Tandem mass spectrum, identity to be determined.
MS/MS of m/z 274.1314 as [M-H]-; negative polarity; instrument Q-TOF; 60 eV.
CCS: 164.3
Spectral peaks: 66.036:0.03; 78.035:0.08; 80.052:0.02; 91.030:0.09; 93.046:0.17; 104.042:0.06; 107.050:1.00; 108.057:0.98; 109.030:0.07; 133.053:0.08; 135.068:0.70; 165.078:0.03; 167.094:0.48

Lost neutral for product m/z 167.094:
C6H5NO
What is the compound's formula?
C13H17N5O2
Functional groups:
amide; methoxy; pyrrolidine
Any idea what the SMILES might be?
COC1CN(C(=O)c2[nH]ccc2C)CC1c1c[nH]nn1
